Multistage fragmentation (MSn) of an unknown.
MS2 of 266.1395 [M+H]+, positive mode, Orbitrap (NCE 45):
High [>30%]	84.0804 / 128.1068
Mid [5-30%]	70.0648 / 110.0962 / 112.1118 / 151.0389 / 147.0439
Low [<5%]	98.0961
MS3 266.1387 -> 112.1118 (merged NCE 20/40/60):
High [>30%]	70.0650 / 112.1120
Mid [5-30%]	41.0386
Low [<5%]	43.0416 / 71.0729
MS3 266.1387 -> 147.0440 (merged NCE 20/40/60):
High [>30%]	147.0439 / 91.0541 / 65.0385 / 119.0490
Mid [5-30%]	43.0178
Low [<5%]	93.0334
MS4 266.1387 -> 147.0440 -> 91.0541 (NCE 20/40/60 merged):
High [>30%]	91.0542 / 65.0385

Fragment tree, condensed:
C14H20NO4+ -(C7H6O4)-> C7H14N+
C14H20NO4+ -(C5H13NO2)-> C9H7O2+ -(C2O2)-> C7H7+
Question: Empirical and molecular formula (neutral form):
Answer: C14H19NO4
Question: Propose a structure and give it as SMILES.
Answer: OC(COc1ccc2c(c1)OCO2)CN1CCCC1
